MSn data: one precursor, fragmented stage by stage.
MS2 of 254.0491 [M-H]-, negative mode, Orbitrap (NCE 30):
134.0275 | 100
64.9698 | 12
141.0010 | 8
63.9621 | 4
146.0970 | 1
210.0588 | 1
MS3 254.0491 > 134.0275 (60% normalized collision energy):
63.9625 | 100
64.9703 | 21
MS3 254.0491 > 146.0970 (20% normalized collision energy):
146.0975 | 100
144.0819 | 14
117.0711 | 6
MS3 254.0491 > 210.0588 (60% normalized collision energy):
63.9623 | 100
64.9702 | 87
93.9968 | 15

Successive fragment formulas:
C11H12NO4S- -(C7H4O2)-> C4H8NO2S-
C11H12NO4S- -(CO2)-> C10H12NO2S-
Molecular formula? C11H13NO4S. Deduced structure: C(=C)CN(C)S(=O)(=O)c1cccc(C(=O)O)c1.
